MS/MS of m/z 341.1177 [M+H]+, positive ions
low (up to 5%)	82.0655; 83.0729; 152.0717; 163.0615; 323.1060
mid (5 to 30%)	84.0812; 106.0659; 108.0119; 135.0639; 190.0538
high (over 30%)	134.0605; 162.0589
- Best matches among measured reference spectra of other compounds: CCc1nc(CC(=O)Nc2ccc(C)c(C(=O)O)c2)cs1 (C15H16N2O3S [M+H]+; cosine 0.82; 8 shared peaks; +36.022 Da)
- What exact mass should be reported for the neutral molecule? 340.1093
- What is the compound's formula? C15H20N2O5S
- For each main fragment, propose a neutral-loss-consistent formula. 162.0589 C6H12NO2S+, 134.0605 C8H8NO+, 84.0812 C5H10N+
- Deduced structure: c1(C(=O)O)ccc(NC(=O)C2CCN(S(C)(=O)=O)CC2)cc1C
- MS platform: Bruker timsTOF Pro 2
- CE: stepped 20/40/60 eV
- Collision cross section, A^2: 181.1
